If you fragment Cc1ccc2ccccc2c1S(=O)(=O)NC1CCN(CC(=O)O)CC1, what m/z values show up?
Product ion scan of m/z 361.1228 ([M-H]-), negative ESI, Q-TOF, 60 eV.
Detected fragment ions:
- TALL: 141.0711 [C11H9-] 187.0229 [C11H7OS-] 156.0819 159.0273 [C10H7S-]
- MEDIUM: 166.0667 157.0659 111.0930 [C6H11N2-] 180.0824 63.9630 [O2S-] 220.0429 [C11H10NO2S-] 192.0824 182.0995 78.9730 [HNO2S-]
- SHORT: 194.0977 127.0553 [C10H7-]
Collision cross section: 182.9
